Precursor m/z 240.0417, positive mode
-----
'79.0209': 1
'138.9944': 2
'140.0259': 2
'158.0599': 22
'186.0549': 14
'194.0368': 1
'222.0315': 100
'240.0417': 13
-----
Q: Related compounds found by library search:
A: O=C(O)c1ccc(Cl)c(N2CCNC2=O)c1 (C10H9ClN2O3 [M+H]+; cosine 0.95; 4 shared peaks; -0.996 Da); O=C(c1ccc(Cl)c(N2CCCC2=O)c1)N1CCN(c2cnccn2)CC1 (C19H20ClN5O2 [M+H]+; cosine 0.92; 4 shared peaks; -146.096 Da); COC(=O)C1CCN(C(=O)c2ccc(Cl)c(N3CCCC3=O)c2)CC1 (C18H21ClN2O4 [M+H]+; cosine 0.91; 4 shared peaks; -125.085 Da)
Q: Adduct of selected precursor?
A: [M+H]+
Q: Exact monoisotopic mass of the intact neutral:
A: 239.0349
Q: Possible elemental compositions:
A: C10H10NO4P (-1.3 ppm), C6H11Cl2N5O (+1.5 ppm), C7H8F3N3OS (+1.7 ppm), C11H10ClNO3 (-2.1 ppm), C10H2FN7 (-4.8 ppm); 10 CHNOPSFCl formulas within 5 ppm
Q: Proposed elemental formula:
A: C11H10ClNO3
Q: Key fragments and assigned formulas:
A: 222.0315 C11H9ClNO2+; 186.0549 C11H8NO2+; 158.0599 C10H8NO+
Q: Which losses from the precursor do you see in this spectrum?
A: H2O (water) to 222.0315
Q: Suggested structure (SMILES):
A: O=C(O)c1ccc(Cl)c(N2CCCC2=O)c1
Q: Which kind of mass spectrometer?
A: Orbitrap ID-X
Q: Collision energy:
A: NCE 30%
